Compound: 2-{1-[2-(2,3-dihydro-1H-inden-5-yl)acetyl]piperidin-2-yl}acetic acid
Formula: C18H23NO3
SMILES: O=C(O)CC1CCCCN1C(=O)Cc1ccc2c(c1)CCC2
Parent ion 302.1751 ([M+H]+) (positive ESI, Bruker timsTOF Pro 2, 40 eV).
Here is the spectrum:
84.0812 774
91.0548 77
115.0546 20
116.0625 43
126.0921 36
129.0705 28
131.0861 999
144.1025 268
